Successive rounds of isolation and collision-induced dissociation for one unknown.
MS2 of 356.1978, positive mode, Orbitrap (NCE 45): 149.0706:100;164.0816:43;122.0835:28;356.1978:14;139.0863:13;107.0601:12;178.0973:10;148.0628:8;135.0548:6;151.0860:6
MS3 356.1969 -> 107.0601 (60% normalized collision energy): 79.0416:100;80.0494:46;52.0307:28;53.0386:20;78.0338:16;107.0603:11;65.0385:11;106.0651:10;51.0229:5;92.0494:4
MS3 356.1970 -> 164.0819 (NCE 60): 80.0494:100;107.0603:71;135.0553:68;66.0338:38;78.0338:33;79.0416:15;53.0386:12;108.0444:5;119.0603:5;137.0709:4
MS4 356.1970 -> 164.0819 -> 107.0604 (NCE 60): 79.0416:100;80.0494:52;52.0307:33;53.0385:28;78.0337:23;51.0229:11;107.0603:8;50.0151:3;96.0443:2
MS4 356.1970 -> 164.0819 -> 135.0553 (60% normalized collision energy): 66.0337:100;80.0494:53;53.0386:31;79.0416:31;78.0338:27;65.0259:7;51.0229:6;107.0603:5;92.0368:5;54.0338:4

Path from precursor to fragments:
C20H26N3O3+ -(C14H19NO3)-> C6H7N2+
C20H26N3O3+ -(C12H16O2)-> C8H10N3O+ -(C2H3NO)-> C6H7N2+
C20H26N3O3+ -(C12H16O2)-> C8H10N3O+ -(CH3N)-> C7H7N2O+
So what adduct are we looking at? [M+H]+
Candidate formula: C20H25N3O3
Putative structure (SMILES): COCC1(CNC(=O)c2cnccc2N(C)C)OCCc2ccccc21
